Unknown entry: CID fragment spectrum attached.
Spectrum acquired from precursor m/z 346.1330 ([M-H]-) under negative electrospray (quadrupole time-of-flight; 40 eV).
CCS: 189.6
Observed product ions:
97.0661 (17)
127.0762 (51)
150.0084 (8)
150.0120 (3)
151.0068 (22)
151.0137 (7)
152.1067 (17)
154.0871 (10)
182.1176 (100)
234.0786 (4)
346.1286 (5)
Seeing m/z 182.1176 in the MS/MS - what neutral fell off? C8H5ClN2. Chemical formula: C18H22ClN3O2. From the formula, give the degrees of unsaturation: 9. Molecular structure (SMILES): C1CC(NC(=O)C2CCOCC2)CCN1c1ccc(C#N)c(Cl)c1.
